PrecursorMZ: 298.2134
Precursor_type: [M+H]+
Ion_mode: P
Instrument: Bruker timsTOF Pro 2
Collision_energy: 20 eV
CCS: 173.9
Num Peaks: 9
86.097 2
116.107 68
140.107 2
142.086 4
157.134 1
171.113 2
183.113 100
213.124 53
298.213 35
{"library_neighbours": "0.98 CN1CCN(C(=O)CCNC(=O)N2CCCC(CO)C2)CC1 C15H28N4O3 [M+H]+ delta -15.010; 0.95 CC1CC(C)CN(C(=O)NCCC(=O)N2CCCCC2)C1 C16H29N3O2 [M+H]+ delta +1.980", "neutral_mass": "297.2052", "candidate_formulas": "C8H27N9OS (+0.7 ppm), C15H27N3O3 (+3.0 ppm), C10H25F2N7O (-9.2 ppm); 11 CHNOPSFCl formulas within 10 ppm", "formula": "C15H27N3O3", "precursor_ion": "C15H28N3O3+", "fragments": "213.124 C10H17N2O3+; 183.113 C9H15N2O2+; 142.086 C7H12NO2+; 116.107 C6H14NO+", "smiles": "O=C(CCNC(=O)N1CCCC(CO)C1)N1CCCCC1"}
